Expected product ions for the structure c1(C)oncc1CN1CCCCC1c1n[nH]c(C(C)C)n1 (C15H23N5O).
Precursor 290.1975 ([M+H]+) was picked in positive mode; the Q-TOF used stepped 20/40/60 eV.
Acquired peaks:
30-100%: m/z 84.0815 [C5H10N+], 96.0472, 112.0874 [C5H10N3+], 179.1186 [C10H15N2O+], 195.1609 [C10H19N4+], 290.1982 [C15H24N5O+]
5-30%: m/z 97.0641, 178.1344 [C10H16N3+], 193.1453 [C10H17N4+], 207.1611 [C11H19N4+]
0-5%: m/z 70.0408 [C2H4N3+], 138.1031 [C7H12N3+], 165.1141 [C8H13N4+], 207.1245
Collision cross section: 171.5
